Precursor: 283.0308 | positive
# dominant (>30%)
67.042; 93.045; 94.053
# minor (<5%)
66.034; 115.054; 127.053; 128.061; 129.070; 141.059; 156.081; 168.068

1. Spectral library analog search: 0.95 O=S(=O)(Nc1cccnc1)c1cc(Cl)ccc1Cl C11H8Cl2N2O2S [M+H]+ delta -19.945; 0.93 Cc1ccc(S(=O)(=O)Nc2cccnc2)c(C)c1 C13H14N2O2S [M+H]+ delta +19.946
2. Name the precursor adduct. [M+H]+
3. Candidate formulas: C7H14ClF2O5P (-0.1 ppm), C9H6N4O7 (-0.4 ppm), C12H11ClN2O2S (+1.9 ppm), C10H10N4O2S2 (-3.5 ppm), C6H12F2O8S (+5.1 ppm); 59 CHNOPSFCl formulas within 10 ppm
4. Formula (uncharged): C12H11ClN2O2S
5. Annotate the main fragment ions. 94.053 C5H6N2+; 93.045 C5H5N2+
6. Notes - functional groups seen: sulfonamide, benzene ring, pyridine, aryl chloride
7. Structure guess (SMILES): Cc1ccc(S(=O)(=O)Nc2cccnc2)c(Cl)c1
8. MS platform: Bruker timsTOF Pro 2
9. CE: 60 eV
10. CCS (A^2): 161.7
